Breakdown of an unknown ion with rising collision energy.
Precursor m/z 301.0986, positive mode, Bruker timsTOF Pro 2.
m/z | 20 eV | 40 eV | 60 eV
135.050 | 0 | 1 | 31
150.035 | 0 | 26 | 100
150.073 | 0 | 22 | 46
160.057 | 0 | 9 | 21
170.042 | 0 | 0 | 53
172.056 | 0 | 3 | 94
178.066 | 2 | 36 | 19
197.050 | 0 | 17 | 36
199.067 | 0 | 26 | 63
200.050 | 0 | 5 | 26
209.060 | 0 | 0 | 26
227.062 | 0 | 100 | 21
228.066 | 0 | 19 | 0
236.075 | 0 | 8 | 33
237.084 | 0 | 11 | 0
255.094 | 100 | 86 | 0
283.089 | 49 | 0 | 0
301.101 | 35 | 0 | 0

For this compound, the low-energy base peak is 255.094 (C15H12FN2O+) and the high-energy base peak is 150.035 (C8H5FNO+).
{"adduct": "[M+H]+", "fragments": "283.089 C16H12FN2O2+; 255.094 C15H12FN2O+; 237.084 C15H10FN2+; 227.062 C13H8FN2O+; 199.067 C12H8FN2+; 178.066 C10H9FNO+; 160.057 C10H7FN+; 150.073 C9H9FN+", "formula": "C16H13FN2O3", "smiles": "O=C(c1ccc(C(=O)O)nc1)N1CCCc2cc(F)ccc21"}
